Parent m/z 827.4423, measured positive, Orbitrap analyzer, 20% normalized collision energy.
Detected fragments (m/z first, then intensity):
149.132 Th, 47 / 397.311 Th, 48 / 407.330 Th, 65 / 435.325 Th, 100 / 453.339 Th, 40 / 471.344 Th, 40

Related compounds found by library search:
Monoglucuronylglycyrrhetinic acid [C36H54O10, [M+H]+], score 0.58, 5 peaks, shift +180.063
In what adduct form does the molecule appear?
[M+H]+
Composition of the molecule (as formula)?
C42H66O16
Formula, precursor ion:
C42H67O16+
Give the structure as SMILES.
CC1(C)CCC2(C(=O)OC3OC(CO)C(O)C(O)C3O)CCC3(C)C(=CCC4C5(C)CCC(OC6OC(C(=O)O)C(O)C(O)C6O)C(CO)(CO)C5CCC43C)C2C1
